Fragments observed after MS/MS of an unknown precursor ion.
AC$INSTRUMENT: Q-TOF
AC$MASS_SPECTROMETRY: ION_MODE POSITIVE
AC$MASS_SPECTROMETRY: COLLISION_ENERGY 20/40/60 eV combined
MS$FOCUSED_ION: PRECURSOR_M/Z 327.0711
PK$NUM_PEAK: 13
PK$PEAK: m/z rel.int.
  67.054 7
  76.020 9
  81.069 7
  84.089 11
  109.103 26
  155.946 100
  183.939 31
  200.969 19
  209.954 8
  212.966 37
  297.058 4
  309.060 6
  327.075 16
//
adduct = [M+H]+
formula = C14H19BrN2O2
rdbe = 6
smiles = CC1CC(CCNC(=O)c2ccc(Br)cn2)CCO1
name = 5-bromo-N-[2-(2-methyloxan-4-yl)ethyl]pyridine-2-carboxamide
